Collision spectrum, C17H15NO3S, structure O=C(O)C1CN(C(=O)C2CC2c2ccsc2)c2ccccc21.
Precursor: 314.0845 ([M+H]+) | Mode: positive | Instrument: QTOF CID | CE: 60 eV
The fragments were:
[(77.0395, 62); (79.0552, 76); (89.0392, 58); (91.0548, 20); (97.0111, 24); (107.0496, 43); (116.0501, 6); (117.0572, 7); (118.0419, 6); (118.0656, 34); (121.0111, 8); (122.0188, 11); (123.0268, 100); (133.0112, 77); (150.0139, 32); (151.0213, 20)]
Collision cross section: 170.1
